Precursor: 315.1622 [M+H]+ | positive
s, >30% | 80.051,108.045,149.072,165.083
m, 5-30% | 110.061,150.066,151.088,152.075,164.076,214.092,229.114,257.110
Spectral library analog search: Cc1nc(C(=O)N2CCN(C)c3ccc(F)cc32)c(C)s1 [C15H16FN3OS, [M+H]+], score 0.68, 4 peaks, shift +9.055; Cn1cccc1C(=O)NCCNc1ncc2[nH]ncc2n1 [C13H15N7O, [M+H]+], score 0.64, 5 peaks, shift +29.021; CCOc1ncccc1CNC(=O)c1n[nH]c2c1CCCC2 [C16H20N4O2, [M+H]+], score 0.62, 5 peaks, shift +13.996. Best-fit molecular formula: C17H19FN4O. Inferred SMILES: CCc1nc(C)ncc1C(=O)N1CCN(C)c2ccc(F)cc21. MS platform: Bruker timsTOF Pro 2. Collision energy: 40 eV. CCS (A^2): 171.7.
